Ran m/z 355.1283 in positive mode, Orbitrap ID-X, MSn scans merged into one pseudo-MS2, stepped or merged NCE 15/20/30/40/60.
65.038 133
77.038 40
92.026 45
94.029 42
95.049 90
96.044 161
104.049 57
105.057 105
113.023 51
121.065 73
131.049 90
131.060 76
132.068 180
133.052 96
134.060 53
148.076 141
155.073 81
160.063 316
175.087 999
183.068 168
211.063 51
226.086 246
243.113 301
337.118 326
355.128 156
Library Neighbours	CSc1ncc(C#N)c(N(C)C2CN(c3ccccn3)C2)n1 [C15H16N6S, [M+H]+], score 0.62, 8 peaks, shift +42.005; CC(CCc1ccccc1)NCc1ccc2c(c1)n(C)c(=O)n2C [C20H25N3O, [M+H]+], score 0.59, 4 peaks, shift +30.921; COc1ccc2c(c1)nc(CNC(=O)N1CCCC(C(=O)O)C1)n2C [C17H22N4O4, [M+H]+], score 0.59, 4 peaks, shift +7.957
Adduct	[M+H]+
Formula	C19H18N2O5
Neutral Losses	H2O (water) to 337.118
Groups	carboxylic acid, amide, methoxy, benzene ring, furan
Smiles	COc1ccc(C2=NN(C(=O)C3CC3C(=O)O)C(c3ccco3)C2)cc1
